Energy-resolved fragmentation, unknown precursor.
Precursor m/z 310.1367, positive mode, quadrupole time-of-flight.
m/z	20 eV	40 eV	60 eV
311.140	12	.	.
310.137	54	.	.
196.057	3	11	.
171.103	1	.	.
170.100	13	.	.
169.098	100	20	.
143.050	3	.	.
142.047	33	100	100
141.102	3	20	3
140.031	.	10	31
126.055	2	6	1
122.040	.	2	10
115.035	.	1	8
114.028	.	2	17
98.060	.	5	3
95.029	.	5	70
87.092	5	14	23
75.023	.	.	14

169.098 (C8H13N2O2+) is most intense at low collision energy but is overtaken by 142.047 (C7H6F2N+) at high collision energy.
1. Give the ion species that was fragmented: [M+H]+
2. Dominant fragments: 196.057 C10H8F2NO+, 169.098 C8H13N2O2+, 142.047 C7H6F2N+, 141.102 C7H13N2O+, 140.031 C7H4F2N+, 122.040 C7H5FN+, 114.028 C6H4F2+, 95.029 C6H4F+
3. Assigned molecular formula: C15H17F2N3O2
4. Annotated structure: C1C(=O)N(c2ccc(F)cc2F)CC1C(=O)N1CCNCC1
